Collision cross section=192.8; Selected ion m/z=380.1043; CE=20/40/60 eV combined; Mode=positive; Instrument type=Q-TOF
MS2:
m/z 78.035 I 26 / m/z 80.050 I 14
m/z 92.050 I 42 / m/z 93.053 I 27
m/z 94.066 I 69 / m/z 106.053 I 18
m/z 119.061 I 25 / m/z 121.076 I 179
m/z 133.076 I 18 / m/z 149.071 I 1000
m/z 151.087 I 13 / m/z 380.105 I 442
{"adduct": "[M+H]+", "neutral_mass": "379.0967", "precursor_ion": "C17H20Cl2N5O+", "fragments": "149.071 C8H9N2O+; 121.076 C7H9N2+; 92.050 C6H6N+", "formula": "C17H19Cl2N5O", "rdbe": "10", "groups": "amide, pyridine, piperazine, aryl chloride", "smiles": "CN(C)c1ccncc1C(=O)N1CCN(c2ncc(Cl)cc2Cl)CC1", "name": "3-[4-(3,5-dichloropyridin-2-yl)piperazine-1-carbonyl]-N,N-dimethylpyridin-4-amine"}
